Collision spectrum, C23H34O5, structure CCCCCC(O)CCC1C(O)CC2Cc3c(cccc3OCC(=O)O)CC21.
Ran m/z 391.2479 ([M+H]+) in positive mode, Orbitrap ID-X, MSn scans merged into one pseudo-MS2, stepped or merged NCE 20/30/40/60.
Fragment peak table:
> m/z:67.0542; ab:0.276; label:C5H7+
> m/z:81.0698; ab:0.228; label:C6H9+
> m/z:95.0856; ab:0.378; label:C7H11+
> m/z:115.0543; ab:0.339; label:C9H7+
> m/z:128.0621; ab:0.860; label:C10H8+
> m/z:145.0649; ab:0.498; label:C10H9O+
> m/z:152.0622; ab:0.209; label:C12H8+
> m/z:156.0570; ab:0.502; label:C11H8O+
> m/z:157.0649; ab:0.291; label:C11H9O+
> m/z:165.0701; ab:0.281; label:C13H9+
> m/z:169.0651; ab:0.240; label:C12H9O+
> m/z:197.0963; ab:1.000; label:C14H13O+
> m/z:203.0707; ab:0.533; label:C12H11O3+
> m/z:215.0707; ab:0.823; label:C13H11O3+
> m/z:243.1020; ab:0.583; label:C15H15O3+
> m/z:355.2272; ab:0.393; label:C23H31O3+
